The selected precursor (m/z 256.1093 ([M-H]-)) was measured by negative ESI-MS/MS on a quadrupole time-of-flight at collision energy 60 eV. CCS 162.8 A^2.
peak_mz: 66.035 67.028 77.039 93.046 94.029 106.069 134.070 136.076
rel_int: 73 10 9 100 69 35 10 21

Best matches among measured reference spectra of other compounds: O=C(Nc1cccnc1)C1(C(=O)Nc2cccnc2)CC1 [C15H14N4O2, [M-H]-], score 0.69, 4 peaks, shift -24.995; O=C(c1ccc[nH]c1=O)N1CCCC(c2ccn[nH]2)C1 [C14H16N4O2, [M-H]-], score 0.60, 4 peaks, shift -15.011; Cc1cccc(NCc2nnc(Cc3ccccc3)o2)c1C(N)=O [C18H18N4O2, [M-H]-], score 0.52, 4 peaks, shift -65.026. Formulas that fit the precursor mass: C14H15N3O2 (+0.6 ppm), C9H18F3N3S (-3.0 ppm), C8H21Cl2N5 (-3.2 ppm), C11H16FN3O3 (-3.9 ppm), C9H16ClN7 (+3.9 ppm); 17 CHNOPSFCl formulas within 10 ppm. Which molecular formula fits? C14H15N3O2. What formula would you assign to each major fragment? 136.076 C8H10NO-; 94.029 C5H4NO-; 93.046 C5H5N2-; 67.028 C3H3N2-; 66.035 C4H4N-. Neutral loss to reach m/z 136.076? C6H4N2O. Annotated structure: O=C(Nc1ccncc1)N1CCCC1c1ccco1.
